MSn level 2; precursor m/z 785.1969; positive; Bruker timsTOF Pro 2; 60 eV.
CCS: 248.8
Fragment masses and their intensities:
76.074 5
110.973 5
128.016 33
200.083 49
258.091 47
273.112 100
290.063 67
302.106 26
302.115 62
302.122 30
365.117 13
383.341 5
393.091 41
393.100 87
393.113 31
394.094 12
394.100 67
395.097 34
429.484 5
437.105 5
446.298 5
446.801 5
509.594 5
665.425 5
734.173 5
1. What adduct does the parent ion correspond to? [2M+H]+
2. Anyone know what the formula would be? C20H16N4O3S
3. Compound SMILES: CC(SCC(=O)O)c1nc2ccccc2c2nc(=O)c(-c3ccccc3)nn12
